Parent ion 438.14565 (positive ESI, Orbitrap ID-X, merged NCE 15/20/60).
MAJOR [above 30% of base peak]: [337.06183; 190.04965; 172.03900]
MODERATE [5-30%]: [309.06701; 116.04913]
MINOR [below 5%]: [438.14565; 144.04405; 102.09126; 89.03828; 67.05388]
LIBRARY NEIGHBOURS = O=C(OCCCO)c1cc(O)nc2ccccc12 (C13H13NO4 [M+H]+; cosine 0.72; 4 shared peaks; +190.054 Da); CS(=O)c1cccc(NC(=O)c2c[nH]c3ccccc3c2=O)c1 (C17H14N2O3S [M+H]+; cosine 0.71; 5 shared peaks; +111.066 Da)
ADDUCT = [M+H]+
FORMULA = C23H20FN3O5
FRAGMENTS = 337.06183 C18H10FN2O4+, 309.06701 C17H10FN2O3+
GROUPS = amide; benzene ring; furan; pyrimidine; aryl fluoride
SMILES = O=C(Cn1c(=O)n(-c2ccc(F)cc2)c(=O)c2oc3ccccc3c21)NCC1CCCO1
